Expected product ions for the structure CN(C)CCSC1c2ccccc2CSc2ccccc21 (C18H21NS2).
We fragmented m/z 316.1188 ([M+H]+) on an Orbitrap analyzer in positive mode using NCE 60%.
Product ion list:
faint: 167.086 [C13H11+]
moderate: 179.085 [C14H11+],211.058 [C14H11S+]
intense: 178.078 [C14H10+]
